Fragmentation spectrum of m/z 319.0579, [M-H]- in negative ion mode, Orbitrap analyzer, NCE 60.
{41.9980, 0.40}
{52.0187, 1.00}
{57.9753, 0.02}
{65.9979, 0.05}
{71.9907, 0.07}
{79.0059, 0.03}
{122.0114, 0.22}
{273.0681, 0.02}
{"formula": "C15H16N2O2S2", "diagnostic_ions": "41.9980 = cyanate", "groups": "amide, thioether, thiophene", "smiles": "c12c(noc1NC(=O)C1(c3cccs3)CCCC1)CSC2"}
